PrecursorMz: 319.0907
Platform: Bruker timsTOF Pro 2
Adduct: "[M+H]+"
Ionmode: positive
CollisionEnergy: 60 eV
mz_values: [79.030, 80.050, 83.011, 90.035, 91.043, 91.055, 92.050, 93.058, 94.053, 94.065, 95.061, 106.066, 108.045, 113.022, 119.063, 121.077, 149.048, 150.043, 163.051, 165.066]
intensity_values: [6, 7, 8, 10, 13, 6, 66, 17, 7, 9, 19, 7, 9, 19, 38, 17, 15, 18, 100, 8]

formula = C13H13F3N2O4
smiles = Cn1c(=O)oc2cc(NC(=O)CCOCC(F)(F)F)ccc21
name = N-(3-methyl-2-oxo-2,3-dihydro-1,3-benzoxazol-6-yl)-3-(2,2,2-trifluoroethoxy)propanamide
